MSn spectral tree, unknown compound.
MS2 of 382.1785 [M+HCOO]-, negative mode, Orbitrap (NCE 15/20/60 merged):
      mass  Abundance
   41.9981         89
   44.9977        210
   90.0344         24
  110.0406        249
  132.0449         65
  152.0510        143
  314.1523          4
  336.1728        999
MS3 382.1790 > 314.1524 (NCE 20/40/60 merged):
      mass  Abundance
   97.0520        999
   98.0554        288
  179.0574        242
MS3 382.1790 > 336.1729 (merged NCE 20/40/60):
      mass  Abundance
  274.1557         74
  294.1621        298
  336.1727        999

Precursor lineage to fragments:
C18H25FN3O5- -(CH2O2)-> C17H23FN3O3-
formula	C17H24FN3O3
smiles	CCC(CO)N1CCN(C(=O)c2cc(NC(C)=O)ccc2F)CC1
